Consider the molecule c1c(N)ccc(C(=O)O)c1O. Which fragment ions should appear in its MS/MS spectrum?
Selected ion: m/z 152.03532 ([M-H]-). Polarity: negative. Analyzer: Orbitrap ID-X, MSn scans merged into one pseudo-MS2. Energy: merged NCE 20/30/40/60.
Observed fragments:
Intense (above 30% of base peak): [108.04517]
Moderate (5-30%): [152.03493, 66.03461, 40.01897]
Faint (below 5%): [67.01861, 41.00298, 92.02662]
